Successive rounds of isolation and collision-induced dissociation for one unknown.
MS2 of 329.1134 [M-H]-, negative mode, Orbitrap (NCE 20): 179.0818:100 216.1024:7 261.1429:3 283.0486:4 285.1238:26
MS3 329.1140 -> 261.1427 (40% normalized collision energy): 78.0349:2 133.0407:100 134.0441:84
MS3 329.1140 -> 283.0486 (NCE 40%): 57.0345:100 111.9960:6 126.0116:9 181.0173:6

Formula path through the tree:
C17H17N2O5- -(C2H8N)-> C15H9NO5-
formula	C17H18N2O5
smiles	CCCc1nc(C(=O)N2CCOc3ccccc3C2C(=O)O)co1
